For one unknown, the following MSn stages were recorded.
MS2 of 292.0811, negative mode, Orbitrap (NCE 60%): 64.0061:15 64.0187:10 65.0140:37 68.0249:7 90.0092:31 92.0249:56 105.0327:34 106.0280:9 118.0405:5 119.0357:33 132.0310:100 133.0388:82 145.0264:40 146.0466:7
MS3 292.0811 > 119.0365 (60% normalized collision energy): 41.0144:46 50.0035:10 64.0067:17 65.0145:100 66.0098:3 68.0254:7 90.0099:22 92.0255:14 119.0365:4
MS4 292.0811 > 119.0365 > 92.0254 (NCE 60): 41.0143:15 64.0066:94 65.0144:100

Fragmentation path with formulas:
C13H9F3N5- -(C8H6F3N)-> C5H3N4- -(CHN)-> C4H2N3-
Which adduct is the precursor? [M-H]-
Deduce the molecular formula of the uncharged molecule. C13H10F3N5
Top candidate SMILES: FC(F)(F)c1cccc(CNc2ncnc3[nH]ncc23)c1
